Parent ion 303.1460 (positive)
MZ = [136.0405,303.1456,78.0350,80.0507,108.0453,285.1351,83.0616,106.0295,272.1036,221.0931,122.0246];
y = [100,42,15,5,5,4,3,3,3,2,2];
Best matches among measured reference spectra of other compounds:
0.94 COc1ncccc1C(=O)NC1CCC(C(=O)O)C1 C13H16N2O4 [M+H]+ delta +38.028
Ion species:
[M+H]+
Best-fit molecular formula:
C15H18N4O3
Detected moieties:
amide, alcohol, methoxy, pyridine, pyrazole
In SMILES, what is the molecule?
COc1ncccc1C(=O)NC1CC(O)C1n1cc(C)cn1
Instrument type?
Bruker timsTOF Pro 2
Which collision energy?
stepped 20/40/60 eV
CCS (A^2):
169.2
